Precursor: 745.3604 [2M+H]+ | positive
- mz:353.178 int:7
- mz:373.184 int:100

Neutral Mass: 372.1762
Formula: C20H22F2N4O
Instrument: Bruker timsTOF Pro 2
Collision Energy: 20 eV
Ccs: 263.5
